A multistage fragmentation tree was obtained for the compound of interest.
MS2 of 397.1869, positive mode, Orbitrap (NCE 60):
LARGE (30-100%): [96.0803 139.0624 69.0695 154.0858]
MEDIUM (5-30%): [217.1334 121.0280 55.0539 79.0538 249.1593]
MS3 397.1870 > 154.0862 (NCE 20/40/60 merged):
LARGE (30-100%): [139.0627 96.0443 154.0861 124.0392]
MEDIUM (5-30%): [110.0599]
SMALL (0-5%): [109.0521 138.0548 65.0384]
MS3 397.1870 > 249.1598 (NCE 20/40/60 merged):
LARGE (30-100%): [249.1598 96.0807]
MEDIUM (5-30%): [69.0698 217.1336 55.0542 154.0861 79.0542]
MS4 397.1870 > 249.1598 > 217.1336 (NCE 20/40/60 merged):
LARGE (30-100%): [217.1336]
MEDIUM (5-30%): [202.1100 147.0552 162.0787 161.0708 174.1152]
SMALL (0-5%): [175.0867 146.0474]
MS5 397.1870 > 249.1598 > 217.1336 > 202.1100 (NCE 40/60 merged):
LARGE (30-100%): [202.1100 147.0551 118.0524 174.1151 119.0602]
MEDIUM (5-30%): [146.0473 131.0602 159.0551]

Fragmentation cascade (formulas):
C21H25N4O4+ -(C13H13N3O2)-> C8H12NO2+
By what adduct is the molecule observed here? [M+H]+. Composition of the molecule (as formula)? C21H24N4O4. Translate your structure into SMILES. COc1ccc(OC)c(NC(=O)CCCCCn2nnc3ccccc3c2=O)c1.
